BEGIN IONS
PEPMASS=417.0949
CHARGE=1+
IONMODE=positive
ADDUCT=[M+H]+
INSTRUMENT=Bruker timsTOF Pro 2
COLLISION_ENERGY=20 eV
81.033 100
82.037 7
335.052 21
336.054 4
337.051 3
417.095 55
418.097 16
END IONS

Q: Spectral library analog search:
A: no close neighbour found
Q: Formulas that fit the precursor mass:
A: C20H20N2O4S2 (+2.8 ppm), C15H13ClN10O3 (+3.8 ppm), C16H13F5N6S (+8.1 ppm); 272 CHNOPSFCl formulas within 10 ppm
Q: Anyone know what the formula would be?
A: C20H20N2O4S2
Q: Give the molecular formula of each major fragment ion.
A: 335.052 C15H15N2O3S2+; 81.033 C5H5O+
Q: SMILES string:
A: CC1CCc2c(sc3nc(SC4CCOC4=O)n(Cc4ccco4)c(=O)c23)C1
